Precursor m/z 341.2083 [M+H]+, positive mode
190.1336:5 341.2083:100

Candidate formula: C18H24N6O. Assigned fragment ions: 190.1336 C11H16N3+. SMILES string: CCc1cc(N2CCC(NC(=O)c3cc4n(n3)CCC4)CC2)ncn1. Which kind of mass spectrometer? Orbitrap ID-X. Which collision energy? 20% (normalized).
